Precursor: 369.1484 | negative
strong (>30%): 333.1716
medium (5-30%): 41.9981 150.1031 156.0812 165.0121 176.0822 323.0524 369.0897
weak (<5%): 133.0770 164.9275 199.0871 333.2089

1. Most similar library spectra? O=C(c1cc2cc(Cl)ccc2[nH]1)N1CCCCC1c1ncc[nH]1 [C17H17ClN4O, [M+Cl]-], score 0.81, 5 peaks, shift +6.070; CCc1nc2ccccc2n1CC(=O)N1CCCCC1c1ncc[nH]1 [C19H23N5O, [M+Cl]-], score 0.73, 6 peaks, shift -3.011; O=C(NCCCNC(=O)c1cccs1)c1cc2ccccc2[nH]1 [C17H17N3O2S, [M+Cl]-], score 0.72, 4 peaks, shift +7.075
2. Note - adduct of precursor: [M+Cl]-
3. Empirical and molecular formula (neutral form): C20H22N4O
4. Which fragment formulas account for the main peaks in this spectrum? 333.1716 C20H21N4O-; 176.0822 C9H10N3O-; 156.0812 C11H10N-; 150.1031 C8H12N3-; 41.9981 CNO-
5. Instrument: Orbitrap ID-X
6. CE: NCE 30%
